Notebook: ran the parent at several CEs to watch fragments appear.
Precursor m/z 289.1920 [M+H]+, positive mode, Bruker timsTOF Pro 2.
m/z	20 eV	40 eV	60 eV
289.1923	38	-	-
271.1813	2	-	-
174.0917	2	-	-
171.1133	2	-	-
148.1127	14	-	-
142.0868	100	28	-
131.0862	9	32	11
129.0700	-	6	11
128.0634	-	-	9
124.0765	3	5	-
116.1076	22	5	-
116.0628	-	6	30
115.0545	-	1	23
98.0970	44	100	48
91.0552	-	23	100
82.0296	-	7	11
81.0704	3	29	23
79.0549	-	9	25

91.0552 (C7H7+) becomes the base peak at high energy, while 142.0868 (C7H12NO2+) holds that role at low energy.
Which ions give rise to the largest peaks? 148.1127 C10H14N+, 142.0868 C7H12NO2+, 131.0862 C10H11+, 129.0700 C10H9+, 116.1076 C6H14NO+, 116.0628 C9H8+, 115.0545 C9H7+, 98.0970 C6H12N+. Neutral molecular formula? C17H24N2O2. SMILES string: CC1CC(O)CN(C(=O)NCC2CC2c2ccccc2)C1.
